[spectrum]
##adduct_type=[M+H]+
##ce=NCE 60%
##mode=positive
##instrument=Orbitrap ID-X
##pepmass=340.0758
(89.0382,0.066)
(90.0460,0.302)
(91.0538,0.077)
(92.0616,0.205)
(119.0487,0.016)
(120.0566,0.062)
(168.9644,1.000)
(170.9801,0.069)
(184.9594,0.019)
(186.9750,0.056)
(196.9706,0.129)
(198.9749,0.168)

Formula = C13H18BrN5O
Smiles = CCCCn1nnc(NCc2cc(Br)ccc2OC)n1
Name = N-(5-bromo-2-methoxybenzyl)-2-butyl-2H-tetrazol-5-amine
